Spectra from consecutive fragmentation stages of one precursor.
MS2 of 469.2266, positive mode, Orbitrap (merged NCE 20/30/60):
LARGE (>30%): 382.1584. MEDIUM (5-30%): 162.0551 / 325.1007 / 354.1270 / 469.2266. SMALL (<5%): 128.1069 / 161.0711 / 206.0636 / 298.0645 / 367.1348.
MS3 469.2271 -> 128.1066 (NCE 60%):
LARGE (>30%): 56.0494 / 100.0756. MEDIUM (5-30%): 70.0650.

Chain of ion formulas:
C25H33N4O3S+ -(C18H19N3O2S)-> C7H14NO+
Question: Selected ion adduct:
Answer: [M+H]+
Question: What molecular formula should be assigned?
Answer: C25H32N4O3S
Question: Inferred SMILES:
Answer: COc1ccc(-n2c(NCCCN3CCOCC3)nc3sc4c(c3c2=O)CCCCC4)cc1
